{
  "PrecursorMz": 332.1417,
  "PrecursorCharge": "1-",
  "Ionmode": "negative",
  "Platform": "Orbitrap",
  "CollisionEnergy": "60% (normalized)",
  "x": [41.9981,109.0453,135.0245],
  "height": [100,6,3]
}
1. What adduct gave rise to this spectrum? [M-H]-
2. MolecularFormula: C17H20FN3O3
3. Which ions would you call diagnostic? 41.9981 = cyanate
4. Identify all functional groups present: amide; alcohol; benzene ring; aryl fluoride
5. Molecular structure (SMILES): c1(C)noc(C2CC(O)C(CNC(=O)Cc3ccc(F)cc3)C2)n1
